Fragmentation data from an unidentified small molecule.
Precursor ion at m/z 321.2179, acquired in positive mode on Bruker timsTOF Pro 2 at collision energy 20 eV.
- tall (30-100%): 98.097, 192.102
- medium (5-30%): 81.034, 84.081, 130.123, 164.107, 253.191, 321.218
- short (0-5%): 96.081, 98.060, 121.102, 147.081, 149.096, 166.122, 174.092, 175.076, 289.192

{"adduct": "[M+H]+", "formula": "C18H28N2O3", "smiles": "C1CC(NC(=O)N2CCCCCC2c2ccco2)CCC1OC"}
